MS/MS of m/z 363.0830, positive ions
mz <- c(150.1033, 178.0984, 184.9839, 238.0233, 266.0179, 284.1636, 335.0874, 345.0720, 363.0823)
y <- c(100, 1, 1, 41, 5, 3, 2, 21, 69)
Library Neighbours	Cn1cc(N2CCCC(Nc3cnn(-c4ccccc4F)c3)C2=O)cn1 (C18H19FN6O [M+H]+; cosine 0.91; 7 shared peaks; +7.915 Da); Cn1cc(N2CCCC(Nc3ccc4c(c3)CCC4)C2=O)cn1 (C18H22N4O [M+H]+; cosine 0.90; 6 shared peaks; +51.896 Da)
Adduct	[M+H]+
Neutral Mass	362.0742
Formula	C16H19BrN4O
Groups	lactam, aniline nitrogen, benzene ring, pyrazole, aryl bromide
Smiles	Cc1cc(NC2CCCN(c3cnn(C)c3)C2=O)ccc1Br
Instrument	Bruker timsTOF Pro 2
Collision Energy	20 eV
Ccs	183.3
